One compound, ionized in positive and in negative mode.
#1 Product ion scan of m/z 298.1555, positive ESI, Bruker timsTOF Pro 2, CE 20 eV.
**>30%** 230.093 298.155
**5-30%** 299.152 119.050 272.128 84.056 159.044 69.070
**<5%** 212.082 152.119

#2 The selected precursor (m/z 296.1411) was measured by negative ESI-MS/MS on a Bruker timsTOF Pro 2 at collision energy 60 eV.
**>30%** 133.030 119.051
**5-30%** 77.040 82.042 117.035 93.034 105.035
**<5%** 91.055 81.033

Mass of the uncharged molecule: 297.1482 from 298.1555 as [M+H]+, 297.1484 from 296.1411 as [M-H]-.
- What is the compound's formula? C17H19N3O2
- Key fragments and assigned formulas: from the [M-H]- precursor, 133.030 C8H5O2-; 119.051 C8H7O-; 117.035 C8H5O-; 82.042 C3H4N3-; 77.040 C6H5-
- Inferred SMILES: CC(C1CC1)n1nccc1NC(=O)C1COc2ccccc21
